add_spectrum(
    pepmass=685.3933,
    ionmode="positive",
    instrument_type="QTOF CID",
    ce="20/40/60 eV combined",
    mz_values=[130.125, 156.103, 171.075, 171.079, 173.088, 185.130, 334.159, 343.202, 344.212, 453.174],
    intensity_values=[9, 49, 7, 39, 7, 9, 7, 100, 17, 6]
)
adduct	[2M+H]+
neutral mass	342.1943
formula	C20H26N2O3
precursor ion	C40H53N4O6+
fragments	343.202 C20H27N2O3+; 185.130 C9H17N2O2+; 171.079 C12H11O+; 156.103 C8H14NO2+
smiles	COc1ccc2ccccc2c1CNC(=O)NCC1CCCC(C)O1
name	3-[(2-methoxynaphthalen-1-yl)methyl]-1-[(6-methyloxan-2-yl)methyl]urea
